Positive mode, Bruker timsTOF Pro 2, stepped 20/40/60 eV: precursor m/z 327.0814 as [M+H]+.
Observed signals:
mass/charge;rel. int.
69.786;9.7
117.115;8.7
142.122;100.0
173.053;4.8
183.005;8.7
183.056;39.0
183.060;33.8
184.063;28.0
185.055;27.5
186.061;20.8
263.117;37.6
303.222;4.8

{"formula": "C14H15FN2O4S", "smiles": "C1CN(S(=O)(=O)Cc2cc(C#N)ccc2F)C(C)(C(=O)O)C1"}
